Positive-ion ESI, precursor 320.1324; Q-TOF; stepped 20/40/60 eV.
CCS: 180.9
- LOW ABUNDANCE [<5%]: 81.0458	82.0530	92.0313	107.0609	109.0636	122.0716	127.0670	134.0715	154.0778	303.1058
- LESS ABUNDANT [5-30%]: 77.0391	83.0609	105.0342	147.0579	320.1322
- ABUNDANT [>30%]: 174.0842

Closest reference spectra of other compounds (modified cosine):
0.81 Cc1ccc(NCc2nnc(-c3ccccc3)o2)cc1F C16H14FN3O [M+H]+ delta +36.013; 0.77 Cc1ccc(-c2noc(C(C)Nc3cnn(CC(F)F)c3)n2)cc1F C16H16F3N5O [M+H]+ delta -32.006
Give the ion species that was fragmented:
[M+H]+
From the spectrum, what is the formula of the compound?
C15H15F2N5O
Assigned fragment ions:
174.0842 C7H10F2N3+; 83.0609 C4H7N2+; 77.0391 C6H5+
Characteristic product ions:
77.0391 = phenyl
Output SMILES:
CC(Nc1cnn(CC(F)F)c1)c1nnc(-c2ccccc2)o1
